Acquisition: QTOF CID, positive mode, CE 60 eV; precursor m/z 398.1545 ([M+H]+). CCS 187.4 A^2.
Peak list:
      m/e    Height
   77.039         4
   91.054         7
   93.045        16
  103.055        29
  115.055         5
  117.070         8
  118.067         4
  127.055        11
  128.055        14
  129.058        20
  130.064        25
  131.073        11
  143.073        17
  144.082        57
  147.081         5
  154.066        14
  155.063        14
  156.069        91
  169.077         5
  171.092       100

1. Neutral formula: C21H23N3O3S
2. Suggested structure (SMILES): C(C)(NS(=O)(=O)CCc1ccc2c(c1)CCO2)c1ccccc1-n1cccn1
